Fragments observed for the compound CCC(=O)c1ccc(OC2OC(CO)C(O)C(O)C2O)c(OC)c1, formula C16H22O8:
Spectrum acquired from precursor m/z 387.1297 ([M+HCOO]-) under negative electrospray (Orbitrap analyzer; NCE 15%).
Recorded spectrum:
major [>30%]:
179.0705 [C10H11O3-]; 44.9977 [CHO2-]
moderate [5-30%]:
387.1287; 207.0501
